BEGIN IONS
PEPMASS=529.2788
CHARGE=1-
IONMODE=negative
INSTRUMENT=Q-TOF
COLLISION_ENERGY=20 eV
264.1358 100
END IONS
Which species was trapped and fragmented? [2M-H]-
Neutral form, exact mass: 265.1426
MolecularFormula: C13H19N3O3
What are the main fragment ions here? 264.1358 C13H18N3O3-
